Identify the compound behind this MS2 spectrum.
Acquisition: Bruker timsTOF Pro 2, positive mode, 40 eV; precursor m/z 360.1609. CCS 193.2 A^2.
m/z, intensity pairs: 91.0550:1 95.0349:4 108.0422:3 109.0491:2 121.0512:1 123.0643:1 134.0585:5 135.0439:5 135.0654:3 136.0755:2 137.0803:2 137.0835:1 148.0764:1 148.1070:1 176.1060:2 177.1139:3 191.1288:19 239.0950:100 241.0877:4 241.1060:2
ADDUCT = [M+Na]+
FORMULA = C18H27NO3S
SMILES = COc1cccc(CS(=O)CC(=O)NC2CCCCCCC2)c1
